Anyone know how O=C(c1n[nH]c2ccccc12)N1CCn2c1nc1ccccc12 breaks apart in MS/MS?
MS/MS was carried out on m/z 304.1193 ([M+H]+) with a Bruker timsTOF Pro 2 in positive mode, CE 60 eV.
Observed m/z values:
strong (>30%): 90.0346 117.0456 [C7H5N2+] 145.0403 [C8H5N2O+] 160.0880 [C9H10N3+]
medium (5-30%): 89.0394 119.0605 [C7H7N2+]
weak (<5%): 92.0498 133.0760 [C8H9N2+]
Ion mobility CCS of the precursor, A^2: 166.9
